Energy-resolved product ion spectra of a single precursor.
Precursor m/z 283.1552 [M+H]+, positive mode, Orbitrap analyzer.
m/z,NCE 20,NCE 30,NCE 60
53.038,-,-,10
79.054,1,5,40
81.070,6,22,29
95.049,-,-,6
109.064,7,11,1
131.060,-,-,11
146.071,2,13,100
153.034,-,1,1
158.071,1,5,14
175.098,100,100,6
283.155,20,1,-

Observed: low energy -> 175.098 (C9H11N4+) base peak; high energy -> 146.071 (C8H8N3+) base peak.
{"fragments": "175.098 C9H11N4+; 158.071 C9H8N3+; 146.071 C8H8N3+; 109.064 C7H9O+; 81.070 C6H9+; 79.054 C6H7+", "formula": "C16H18N4O", "smiles": "O=C(NCc1nncn1-c1ccccc1)C1CC12CCC2"}
